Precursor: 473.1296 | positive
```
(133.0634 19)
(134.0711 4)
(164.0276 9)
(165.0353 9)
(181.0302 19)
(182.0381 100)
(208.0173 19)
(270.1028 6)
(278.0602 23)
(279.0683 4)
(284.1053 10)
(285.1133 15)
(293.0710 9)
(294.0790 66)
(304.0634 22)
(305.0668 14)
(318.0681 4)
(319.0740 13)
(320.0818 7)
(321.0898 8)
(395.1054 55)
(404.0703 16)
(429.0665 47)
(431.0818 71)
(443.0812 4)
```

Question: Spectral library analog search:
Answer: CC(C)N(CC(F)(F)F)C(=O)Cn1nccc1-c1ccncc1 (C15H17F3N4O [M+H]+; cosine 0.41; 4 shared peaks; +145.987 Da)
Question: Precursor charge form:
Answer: [M+H]+
Question: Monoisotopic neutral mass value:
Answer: 472.1222
Question: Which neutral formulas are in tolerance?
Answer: C27H22Cl2N4 (+0.4 ppm), C14H17FN10O8 (+1.8 ppm), C24H23Cl2FN4O (-2.1 ppm), C29H22ClFO3 (-3.9 ppm); 199 CHNOPSFCl formulas within 5 ppm
Question: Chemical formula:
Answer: C27H22Cl2N4
Question: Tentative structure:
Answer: c1cccc2nc3cc(Nc4ccc(Cl)cc4)c(=NC(C)C)cc-3n(-c3ccc(Cl)cc3)c12
Question: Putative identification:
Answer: clofazimine
Question: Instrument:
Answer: Orbitrap ID-X
Question: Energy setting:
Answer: NCE 60%
